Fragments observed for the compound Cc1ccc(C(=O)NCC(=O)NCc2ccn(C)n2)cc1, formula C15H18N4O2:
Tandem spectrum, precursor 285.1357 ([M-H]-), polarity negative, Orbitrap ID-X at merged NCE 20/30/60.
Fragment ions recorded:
strong (>30%): 285.1352
medium (5-30%): 193.0725 174.0555 148.0764 106.0660 41.9981
